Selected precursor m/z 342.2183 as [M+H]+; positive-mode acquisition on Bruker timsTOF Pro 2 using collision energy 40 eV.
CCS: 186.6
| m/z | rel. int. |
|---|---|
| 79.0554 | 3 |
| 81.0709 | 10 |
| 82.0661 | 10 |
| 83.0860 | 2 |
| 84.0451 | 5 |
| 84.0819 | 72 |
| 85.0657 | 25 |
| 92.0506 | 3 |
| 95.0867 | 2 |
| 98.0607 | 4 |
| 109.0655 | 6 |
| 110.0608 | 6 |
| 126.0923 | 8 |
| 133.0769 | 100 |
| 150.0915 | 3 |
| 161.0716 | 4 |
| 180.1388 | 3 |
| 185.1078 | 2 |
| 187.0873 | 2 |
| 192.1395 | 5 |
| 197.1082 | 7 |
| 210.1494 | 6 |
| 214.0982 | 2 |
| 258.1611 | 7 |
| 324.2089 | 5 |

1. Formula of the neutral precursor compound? C20H27N3O2
2. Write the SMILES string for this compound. Cc1nc2ccccc2n1C1CCN(C(=O)CC(C)(O)C2CC2)CC1
3. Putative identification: 3-cyclopropyl-3-hydroxy-1-[4-(2-methyl-1H-1,3-benzodiazol-1-yl)piperidin-1-yl]butan-1-one
